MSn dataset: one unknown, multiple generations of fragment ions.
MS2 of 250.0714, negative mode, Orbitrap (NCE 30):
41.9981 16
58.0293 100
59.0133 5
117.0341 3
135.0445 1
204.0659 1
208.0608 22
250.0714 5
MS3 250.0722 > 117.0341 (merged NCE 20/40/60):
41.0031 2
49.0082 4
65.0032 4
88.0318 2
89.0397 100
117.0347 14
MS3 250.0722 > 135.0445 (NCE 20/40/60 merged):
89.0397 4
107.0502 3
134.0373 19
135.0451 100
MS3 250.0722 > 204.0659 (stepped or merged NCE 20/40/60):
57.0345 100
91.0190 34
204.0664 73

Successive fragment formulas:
C12H12NO5- -(C4H7NO4)-> C8H5O-
C12H12NO5- -(C4H5NO3)-> C8H7O2-
C12H12NO5- -(CH2O2)-> C11H10NO3-
- Which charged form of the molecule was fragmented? [M-H]-
- Deduce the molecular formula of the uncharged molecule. C12H13NO5
- SMILES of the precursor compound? CC(=O)NC(CC(=O)O)c1ccc2c(c1)OCO2
